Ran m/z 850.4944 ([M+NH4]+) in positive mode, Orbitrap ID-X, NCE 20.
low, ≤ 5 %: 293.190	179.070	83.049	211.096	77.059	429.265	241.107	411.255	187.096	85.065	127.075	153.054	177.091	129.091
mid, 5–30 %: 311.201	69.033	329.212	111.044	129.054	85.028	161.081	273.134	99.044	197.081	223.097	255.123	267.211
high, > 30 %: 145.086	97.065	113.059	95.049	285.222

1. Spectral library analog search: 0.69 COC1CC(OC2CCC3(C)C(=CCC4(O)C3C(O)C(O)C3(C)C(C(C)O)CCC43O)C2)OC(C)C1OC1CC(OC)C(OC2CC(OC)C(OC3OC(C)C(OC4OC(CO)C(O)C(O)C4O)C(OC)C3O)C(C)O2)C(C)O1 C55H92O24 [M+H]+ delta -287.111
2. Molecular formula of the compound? C45H68O14
3. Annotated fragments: 285.222 C20H29O+; 145.086 C7H13O3+; 113.059 C6H9O2+; 97.065 C6H9O+; 95.049 C6H7O+
4. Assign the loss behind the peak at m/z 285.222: C25H43NO13
5. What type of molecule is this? Steroids and steroid derivatives / Steroid esters
6. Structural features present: ester; ketone; alcohol; methoxy; epoxide; steroid-type tetracycle
7. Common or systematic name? Marsdenoside B
8. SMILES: O1C(OC2CCC3(C)C(CCC45OC46CCC(C(C)=O)C6(C)C(OC(=O)C(C)=CC)C(OC(=O)C(C)=CC)C35)C2)CC(OC)C(OC2OC(C)C(O)C(OC)C2O)C1C
9. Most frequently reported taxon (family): Apocynaceae
